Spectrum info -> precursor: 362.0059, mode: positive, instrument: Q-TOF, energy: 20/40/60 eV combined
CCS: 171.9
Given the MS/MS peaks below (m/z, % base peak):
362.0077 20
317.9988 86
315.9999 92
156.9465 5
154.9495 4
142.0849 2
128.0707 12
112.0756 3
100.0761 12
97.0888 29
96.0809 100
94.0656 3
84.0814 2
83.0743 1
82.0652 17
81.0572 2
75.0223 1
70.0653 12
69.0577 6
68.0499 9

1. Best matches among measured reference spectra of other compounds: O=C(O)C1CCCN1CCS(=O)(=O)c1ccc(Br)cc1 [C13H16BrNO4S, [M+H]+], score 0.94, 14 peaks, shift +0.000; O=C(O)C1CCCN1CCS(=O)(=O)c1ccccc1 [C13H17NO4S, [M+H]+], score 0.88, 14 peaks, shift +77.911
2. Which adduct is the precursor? [M+H]+
3. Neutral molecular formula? C13H16BrNO4S
4. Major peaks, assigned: 315.9999 C12H15BrNO2S+, 100.0761 C5H10NO+, 97.0888 C6H11N+, 96.0809 C6H10N+, 82.0652 C5H8N+
5. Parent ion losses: CH2O2 (formic acid (or H2O + CO)) to 315.9999
6. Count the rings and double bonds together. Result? 6
7. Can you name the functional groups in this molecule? carboxylic acid, sulfone, tertiary amine, benzene ring, pyrrolidine, aryl bromide
8. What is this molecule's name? (2R)-1-[2-(3-bromobenzenesulfonyl)ethyl]pyrrolidine-2-carboxylic acid
9. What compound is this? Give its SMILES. O=C(O)C1CCCN1CCS(=O)(=O)c1cccc(Br)c1
